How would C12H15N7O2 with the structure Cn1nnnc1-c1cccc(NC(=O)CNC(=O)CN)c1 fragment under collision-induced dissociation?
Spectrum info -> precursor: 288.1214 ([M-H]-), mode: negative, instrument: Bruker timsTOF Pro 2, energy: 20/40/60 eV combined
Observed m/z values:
83.0255 12 = C3H3N2O-, 90.0346 3 = C6H4N-, 104.0387 25
113.0356 33 = C4H5N2O2-, 115.0303 8, 117.0463 31 = C7H5N2-
131.0490 83, 146.0723 24, 158.0362 100
174.0674 11, 174.0785 41 = C8H8N5-, 203.0939 44
231.0880 12, 231.0999 36 = C10H11N6O-, 288.1218 76 = C12H14N7O2-
